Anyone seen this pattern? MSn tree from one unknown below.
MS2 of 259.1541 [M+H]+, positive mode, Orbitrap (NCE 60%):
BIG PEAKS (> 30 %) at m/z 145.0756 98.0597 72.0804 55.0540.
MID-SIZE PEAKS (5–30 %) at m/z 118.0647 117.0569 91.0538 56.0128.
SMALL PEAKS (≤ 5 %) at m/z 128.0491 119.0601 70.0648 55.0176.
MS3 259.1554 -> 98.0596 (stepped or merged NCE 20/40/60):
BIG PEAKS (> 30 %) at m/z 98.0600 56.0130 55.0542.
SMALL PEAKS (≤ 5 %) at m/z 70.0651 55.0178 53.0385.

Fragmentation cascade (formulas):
C14H19N4O+ -(C9H11N3)-> C5H8NO+
formula	C14H18N4O
smiles	O=C(NCCc1ccc2cn[nH]c2c1)N1CCCC1
